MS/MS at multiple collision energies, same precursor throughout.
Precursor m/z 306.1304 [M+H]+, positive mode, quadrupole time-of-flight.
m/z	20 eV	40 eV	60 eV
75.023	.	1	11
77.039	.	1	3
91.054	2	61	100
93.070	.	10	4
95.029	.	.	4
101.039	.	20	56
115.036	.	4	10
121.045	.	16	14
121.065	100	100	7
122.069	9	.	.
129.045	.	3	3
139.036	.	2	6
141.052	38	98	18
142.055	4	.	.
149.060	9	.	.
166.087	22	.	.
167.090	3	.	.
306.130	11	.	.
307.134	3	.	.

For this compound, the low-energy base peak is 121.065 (C8H9O+) and the high-energy base peak is 91.054 (C7H7+).
1. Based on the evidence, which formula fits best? C17H17F2NO2
2. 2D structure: COc1ccccc1CC(=O)NC(C)c1ccc(F)c(F)c1
3. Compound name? N-[1-(3,4-difluorophenyl)ethyl]-2-(2-methoxyphenyl)acetamide
